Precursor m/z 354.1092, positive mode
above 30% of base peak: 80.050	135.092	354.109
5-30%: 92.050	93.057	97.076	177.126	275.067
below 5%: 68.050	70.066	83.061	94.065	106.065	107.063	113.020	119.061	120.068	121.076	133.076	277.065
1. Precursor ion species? [M+H]+
2. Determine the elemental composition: C16H17F2N3O2S
3. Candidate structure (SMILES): O=S(=O)(c1ccc(F)c(F)c1)N1CCN(Cc2ccncc2)CC1
4. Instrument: Bruker timsTOF Pro 2
5. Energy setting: 20/40/60 eV combined
6. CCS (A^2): 185.2
